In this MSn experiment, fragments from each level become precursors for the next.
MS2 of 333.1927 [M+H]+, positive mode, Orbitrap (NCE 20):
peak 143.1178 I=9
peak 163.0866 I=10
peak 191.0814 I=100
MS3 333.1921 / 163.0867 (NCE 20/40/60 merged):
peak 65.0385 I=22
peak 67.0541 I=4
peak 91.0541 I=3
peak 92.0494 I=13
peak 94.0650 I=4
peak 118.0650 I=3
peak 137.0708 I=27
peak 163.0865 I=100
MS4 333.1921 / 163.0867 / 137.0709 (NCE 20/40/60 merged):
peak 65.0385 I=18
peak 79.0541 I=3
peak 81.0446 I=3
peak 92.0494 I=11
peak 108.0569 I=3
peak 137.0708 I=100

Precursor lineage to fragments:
C17H25N4O3+, minus C8H14N2O2 gives C9H11N2O+, minus C2H2 gives C7H9N2O+
{"formula": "C17H24N4O3", "smiles": "CC(C(=O)NCCCN1CCCC1=O)n1nc2c(cc1=O)CCC2"}
